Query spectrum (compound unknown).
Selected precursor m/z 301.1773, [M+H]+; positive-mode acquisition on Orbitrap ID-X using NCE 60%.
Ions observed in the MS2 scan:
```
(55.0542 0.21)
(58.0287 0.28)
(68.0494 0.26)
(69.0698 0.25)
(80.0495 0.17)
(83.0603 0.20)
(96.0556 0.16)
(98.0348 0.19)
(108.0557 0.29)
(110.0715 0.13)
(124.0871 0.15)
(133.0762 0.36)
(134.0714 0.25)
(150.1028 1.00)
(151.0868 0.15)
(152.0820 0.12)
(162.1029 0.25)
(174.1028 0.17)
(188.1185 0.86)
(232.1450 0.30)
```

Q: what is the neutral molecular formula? C15H20N6O
Connectivity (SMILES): Cc1cc(NCC2CCC(c3ncn[nH]3)O2)nc(C2CC2)n1
